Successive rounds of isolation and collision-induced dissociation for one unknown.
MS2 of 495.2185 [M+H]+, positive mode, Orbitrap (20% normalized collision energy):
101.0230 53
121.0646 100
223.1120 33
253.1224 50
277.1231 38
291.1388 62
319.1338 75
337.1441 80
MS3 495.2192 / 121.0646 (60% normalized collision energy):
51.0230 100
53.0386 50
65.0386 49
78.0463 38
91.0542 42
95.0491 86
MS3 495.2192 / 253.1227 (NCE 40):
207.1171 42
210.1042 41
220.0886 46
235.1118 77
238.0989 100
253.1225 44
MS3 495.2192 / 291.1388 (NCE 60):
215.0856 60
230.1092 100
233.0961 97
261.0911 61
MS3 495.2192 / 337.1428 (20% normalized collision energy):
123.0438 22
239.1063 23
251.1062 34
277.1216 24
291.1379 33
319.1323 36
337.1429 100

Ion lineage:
C26H33F2O7+, minus C18H24F2O6 gives C8H9O+
C26H33F2O7+, minus C9H16F2O5 gives C17H17O2+
C26H33F2O7+, minus C9H13FO4 gives C17H20FO3+
1. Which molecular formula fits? C26H32F2O7
2. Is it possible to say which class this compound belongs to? Pregnane steroids
3. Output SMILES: CC(=O)OCC(=O)C12OC(C)(C)OC1CC1C3CC(F)C4=CC(=O)C=CC4(C)C3(F)C(O)CC12C
4. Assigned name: fluocinonide
